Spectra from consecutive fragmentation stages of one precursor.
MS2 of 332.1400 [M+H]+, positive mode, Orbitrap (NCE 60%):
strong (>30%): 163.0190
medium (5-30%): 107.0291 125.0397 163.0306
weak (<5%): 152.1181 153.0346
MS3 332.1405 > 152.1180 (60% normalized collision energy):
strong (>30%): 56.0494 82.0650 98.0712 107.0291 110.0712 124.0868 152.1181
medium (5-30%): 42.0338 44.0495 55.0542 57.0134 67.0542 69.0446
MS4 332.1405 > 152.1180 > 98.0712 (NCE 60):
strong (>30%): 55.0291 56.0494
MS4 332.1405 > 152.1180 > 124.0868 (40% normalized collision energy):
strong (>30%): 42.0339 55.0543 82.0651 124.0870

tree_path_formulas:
C17H19FN3O3+ -(C9H5FO3)-> C8H14N3+ -(C4H6)-> C4H8N3+
C17H19FN3O3+ -(C9H5FO3)-> C8H14N3+ -(C2H4)-> C6H10N3+
- Which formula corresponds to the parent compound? C17H18FN3O3
- What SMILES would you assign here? O=C(c1ccc(F)c2occc12)N1CCCC(N2CCNC2=O)C1
- Name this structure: 1-[1-(7-fluoro-1-benzofuran-4-carbonyl)piperidin-3-yl]imidazolidin-2-one
